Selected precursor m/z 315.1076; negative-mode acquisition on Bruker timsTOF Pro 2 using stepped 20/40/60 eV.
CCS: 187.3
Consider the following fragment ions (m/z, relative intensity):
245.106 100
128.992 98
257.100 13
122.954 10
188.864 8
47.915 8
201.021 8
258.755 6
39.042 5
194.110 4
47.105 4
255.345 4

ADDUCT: [M-H]-
FORMULA: C13H15F3N4O2
SMILES: c1nc2c(cc1C(=O)NCC(C)(O)C(F)(F)F)c(C)nn2C
